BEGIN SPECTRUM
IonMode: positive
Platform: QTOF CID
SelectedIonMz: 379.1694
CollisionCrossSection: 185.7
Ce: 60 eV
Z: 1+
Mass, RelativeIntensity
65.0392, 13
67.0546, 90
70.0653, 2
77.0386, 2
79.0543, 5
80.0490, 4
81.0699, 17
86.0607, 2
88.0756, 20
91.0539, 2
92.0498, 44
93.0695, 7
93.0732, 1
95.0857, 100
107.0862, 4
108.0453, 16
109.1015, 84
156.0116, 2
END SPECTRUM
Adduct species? [M+H]+. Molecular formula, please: C19H26N2O4S. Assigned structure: c1(NC(=O)CC2CC3CCC2C3)ccccc1S(=O)(=O)N1CCOCC1.
